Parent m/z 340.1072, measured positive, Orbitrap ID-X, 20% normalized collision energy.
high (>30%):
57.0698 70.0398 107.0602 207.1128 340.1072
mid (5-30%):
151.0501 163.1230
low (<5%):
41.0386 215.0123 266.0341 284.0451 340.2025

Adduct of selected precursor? [M+H]+. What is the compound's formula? C13H17N5O4S. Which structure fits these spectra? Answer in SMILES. O=S(=O)(Nn1cnnc1)c1ccc(NC(=O)OCCCC)cc1.
